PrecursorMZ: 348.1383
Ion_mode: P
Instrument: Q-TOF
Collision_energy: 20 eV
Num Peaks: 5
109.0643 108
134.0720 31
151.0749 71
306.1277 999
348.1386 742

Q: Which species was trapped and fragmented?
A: [M+H]+
Q: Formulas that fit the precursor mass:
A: C12H24F2NO6P (+0.3 ppm), C10H27ClN5O2PS (-0.4 ppm), C17H21N3O3S (+1.9 ppm), C10H24ClFN5O3P (+6.0 ppm), C22H21NOS (-9.7 ppm); 71 CHNOPSFCl formulas within 10 ppm
Q: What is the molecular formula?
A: C17H21N3O3S
Q: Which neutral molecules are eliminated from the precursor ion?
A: C2H2O (ketene) to 306.1277
Q: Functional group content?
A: amide, sulfonamide, benzene ring, pyridine
Q: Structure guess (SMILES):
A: CC(=O)Nc1ncccc1NS(=O)(=O)c1ccc(CC(C)C)cc1
